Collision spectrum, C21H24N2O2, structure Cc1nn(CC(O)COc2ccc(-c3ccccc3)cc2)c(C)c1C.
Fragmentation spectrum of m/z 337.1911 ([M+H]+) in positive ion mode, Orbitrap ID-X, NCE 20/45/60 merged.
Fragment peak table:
{"ions": [[337.1910, 1000, "C21H25N2O2+"], [167.1178, 551, "C9H15N2O+"], [123.0915, 489, "C7H11N2+"], [111.0916, 112, "C6H11N2+"], [149.1072, 71, "C9H13N2+"], [151.1229, 64, "C9H15N2+"], [110.0838, 55, "C6H10N2+"], [191.0854, 49, "C15H11+"]]}
